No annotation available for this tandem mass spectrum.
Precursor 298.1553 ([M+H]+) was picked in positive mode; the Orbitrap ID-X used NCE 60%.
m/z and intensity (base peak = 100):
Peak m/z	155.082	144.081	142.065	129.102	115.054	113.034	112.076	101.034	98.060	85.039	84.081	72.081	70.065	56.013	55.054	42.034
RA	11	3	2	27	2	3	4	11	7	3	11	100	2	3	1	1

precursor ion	C17H20N3O2+
fragments	155.082 C7H11N2O2+, 144.081 C10H10N+, 129.102 C6H13N2O+, 112.076 C6H10NO+, 101.034 C3H5N2O2+, 98.060 C5H8NO+, 84.081 C5H10N+, 72.081 C4H10N+
formula	C17H19N3O2
rdbe	10
groups	amide; urea; benzene ring; pyrrolidine
smiles	C1CCN(C(=O)CNC(=O)Nc2ccc3ccccc3c2)C1
